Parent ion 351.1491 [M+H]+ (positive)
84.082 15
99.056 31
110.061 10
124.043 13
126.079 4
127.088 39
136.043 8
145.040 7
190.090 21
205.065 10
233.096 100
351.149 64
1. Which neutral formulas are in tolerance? C16H22N4O3S (+1.6 ppm), C15H24ClFN2O4 (+2.7 ppm), C15H27ClN2O3S (-3.6 ppm), C12H26Cl2F2N4O (-9.6 ppm); 72 CHNOPSFCl formulas within 10 ppm
2. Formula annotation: C16H22N4O3S
3. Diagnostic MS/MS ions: 84.082 = tetrahydropyridinium (piperidine type)
4. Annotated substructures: sulfonamide, benzene ring, piperidine
5. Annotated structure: CCCS(=O)(=O)NC1CCN(c2nc(-c3ccccc3)no2)CC1
6. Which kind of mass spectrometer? Bruker timsTOF Pro 2
7. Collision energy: stepped 20/40/60 eV
8. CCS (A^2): 177.3
